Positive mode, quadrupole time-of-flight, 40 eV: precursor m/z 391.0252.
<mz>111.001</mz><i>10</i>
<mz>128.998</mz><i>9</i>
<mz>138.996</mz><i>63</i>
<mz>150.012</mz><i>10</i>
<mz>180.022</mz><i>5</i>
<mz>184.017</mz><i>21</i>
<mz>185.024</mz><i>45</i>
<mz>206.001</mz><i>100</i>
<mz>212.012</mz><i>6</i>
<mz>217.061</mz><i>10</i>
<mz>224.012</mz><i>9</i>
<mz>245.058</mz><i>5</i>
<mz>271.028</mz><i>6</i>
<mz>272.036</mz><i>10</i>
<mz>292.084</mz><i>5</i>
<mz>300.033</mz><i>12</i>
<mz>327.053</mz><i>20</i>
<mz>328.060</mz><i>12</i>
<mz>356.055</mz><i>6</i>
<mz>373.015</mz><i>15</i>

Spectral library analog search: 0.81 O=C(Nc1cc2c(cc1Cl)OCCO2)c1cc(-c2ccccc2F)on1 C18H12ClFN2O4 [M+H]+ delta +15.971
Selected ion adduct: [M+H]+
Monoisotopic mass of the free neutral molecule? 390.0174
Formula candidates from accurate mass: C18H12Cl2N2O4 (+1.3 ppm), C12H4ClF5N8 (+3.0 ppm), C24H7ClN2O2 (-4.3 ppm), C14H14Cl2FN4O2P (-9.3 ppm); 235 CHNOPSFCl formulas within 10 ppm
Empirical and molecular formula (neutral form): C18H12Cl2N2O4
Neutral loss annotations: H2O (water) to 373.015
Structure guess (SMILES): O=C(Nc1cc2c(cc1Cl)OCCO2)c1cc(-c2cccc(Cl)c2)on1
Annotated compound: N-(7-chloro-2,3-dihydro-1,4-benzodioxin-6-yl)-5-(3-chlorophenyl)-1,2-oxazole-3-carboxamide
